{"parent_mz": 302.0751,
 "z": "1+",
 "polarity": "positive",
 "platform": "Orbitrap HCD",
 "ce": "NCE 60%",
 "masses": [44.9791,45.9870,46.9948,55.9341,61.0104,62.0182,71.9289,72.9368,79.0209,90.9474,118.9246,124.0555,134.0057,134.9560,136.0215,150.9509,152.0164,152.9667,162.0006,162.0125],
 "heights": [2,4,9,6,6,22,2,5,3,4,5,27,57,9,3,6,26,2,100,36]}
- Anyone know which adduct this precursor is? [M+H]+
- Exact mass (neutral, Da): 301.0685
- Formulas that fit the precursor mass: C12H10F3N3O3 (+1.3 ppm), C15H12FN3OS (-2.3 ppm), C9H20ClN3O2S2 (-2.4 ppm), C8H9F2N9S (+2.8 ppm), C17H16ClNS (-4.6 ppm); 26 CHNOPSFCl formulas within 5 ppm
- From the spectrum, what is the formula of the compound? C15H12FN3OS
- Calculated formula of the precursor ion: C15H13FN3OS+
- Which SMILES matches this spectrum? CC(NC(=O)c1ccc2ncsc2c1)c1ncccc1F
